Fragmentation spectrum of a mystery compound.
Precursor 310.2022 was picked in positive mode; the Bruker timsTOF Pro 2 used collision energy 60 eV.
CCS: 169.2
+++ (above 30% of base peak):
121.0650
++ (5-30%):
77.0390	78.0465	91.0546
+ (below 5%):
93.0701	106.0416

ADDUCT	[M+H]+
NEUTRAL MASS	309.1940
PRECURSOR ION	C17H28NO4+
FRAGMENTS	121.0650 C8H9O+; 91.0546 C7H7+; 77.0390 C6H5+
DIAGNOSTIC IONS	121.0650 = methoxybenzyl, 91.0546 = benzyl/tropylium, 77.0390 = phenyl
FORMULA	C17H27NO4
RDBE	5
GROUPS	alcohol; methoxy; tertiary amine; benzene ring; morpholine
NAME	1-(2,5-dimethylmorpholin-4-yl)-3-[(4-methoxyphenyl)methoxy]propan-2-ol
SMILES	COc1ccc(COCC(O)CN2CC(C)OCC2C)cc1
